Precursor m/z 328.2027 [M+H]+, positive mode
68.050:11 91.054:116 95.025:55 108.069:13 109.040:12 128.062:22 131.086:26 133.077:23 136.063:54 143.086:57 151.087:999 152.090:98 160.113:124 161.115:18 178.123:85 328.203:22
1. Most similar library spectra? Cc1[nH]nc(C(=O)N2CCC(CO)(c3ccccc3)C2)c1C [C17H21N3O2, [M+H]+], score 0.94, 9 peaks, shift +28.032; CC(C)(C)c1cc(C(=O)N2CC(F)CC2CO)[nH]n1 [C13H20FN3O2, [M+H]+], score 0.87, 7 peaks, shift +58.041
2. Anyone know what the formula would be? C19H25N3O2
3. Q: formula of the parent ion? C19H26N3O2+
4. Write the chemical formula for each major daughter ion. 178.123 C11H16NO+; 160.113 C11H14N+; 151.087 C8H11N2O+; 143.086 C11H11+; 136.063 C7H8N2O+; 95.025 C4H3N2O+; 91.054 C7H7+
5. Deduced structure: CC(C)(C)c1n[nH]cc1C(=O)N1CCC(CO)(c2ccccc2)C1
6. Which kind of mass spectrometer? Bruker timsTOF Pro 2
7. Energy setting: 40 eV
8. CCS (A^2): 179.7
